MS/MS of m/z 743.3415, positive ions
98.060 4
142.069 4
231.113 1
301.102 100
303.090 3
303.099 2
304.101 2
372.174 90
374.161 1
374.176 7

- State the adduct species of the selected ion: [2M+H]+
- Which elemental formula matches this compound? C20H25N3O2S
- Candidate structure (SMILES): Cc1c(NC(=O)c2cnc(C(C)(C)C)s2)cccc1C(=O)N1CCCC1
- Instrument: Bruker timsTOF Pro 2
- Energy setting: 60 eV
- CCS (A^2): 288.0
